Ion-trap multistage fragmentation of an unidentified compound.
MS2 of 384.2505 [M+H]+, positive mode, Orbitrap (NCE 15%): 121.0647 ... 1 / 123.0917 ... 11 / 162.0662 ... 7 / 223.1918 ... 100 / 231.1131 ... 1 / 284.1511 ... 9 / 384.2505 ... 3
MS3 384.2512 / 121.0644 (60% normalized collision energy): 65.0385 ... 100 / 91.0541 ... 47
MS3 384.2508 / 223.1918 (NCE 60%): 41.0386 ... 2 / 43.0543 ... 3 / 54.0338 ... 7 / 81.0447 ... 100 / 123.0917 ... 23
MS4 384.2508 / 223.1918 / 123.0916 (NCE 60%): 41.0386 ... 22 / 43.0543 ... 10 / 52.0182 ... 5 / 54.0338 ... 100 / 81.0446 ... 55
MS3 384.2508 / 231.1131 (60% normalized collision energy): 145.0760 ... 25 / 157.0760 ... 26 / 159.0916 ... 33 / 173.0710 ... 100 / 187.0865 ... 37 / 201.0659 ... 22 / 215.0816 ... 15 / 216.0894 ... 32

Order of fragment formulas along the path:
C20H30N7O+, minus C8H7N3O gives C12H23N4+, minus C5H12N2 gives C7H11N2+
C20H30N7O+, minus C9H17N2 gives C11H13N5O+
FORMULA	C20H29N7O
SMILES	CCCn1cc(CN2CCCN(C(=O)Nc3ccc(C4CC4)nn3)CC2)cn1
